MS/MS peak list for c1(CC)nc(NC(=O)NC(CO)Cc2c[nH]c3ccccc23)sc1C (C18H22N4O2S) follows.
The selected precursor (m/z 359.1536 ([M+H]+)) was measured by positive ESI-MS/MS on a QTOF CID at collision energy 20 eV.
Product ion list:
strong (>30%): 143.0647 169.0439 174.0924 191.1186
medium (5-30%): 130.0663 132.0814 359.1539
